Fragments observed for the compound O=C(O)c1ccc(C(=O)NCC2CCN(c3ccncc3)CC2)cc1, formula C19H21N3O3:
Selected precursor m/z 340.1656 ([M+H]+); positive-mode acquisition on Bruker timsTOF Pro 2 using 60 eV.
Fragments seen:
#质荷比 | 相对强度 | 归属
79.0420 | 61 | C5H5N+
93.0576 | 19 | C6H7N+
107.0607 | 100 | C6H7N2+
108.0680 | 53 | C6H8N2+
121.0289 | 43 | C7H5O2+
133.0763 | 37 | C8H9N2+
149.0239 | 74 | C8H5O3+
161.1080 | 36 | C10H13N2+
CCS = 190.6
